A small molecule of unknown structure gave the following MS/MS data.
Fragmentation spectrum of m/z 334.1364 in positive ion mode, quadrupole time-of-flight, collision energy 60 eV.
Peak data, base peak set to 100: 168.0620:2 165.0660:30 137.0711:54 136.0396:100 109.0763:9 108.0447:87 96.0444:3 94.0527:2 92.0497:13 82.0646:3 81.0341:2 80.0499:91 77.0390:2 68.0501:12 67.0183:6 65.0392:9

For [M+H]+ the neutral molecule weighs 334.1364 - 1.0073 = 333.1291.
formula_candidates=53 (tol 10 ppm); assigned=C17H17F2N3O2; error=+0.7 ppm; rdbe=10
So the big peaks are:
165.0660 C8H9N2O2+, loss of C9H9F2N
137.0711 C7H9N2O+, loss of C10H9F2NO
136.0396 C7H6NO2+, loss of C10H12F2N2
109.0763 C6H9N2+, loss of C11H9F2NO2
108.0447 C6H6NO+, loss of C11H12F2N2O
68.0501 C4H6N+, loss of C13H12F2N2O2
67.0183 C4H3O+, loss of C13H15F2N3O
Putative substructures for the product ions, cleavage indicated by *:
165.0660 *C(=O)c1c(C)c(C)nn(C)c1=O
137.0711 *c1c(C)c(C)nn(C)c1=O
The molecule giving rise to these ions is Cc1nn(C)c(=O)c(C(=O)N2CCCc3cc(F)c(F)cc32)c1C (C17H17F2N3O2).
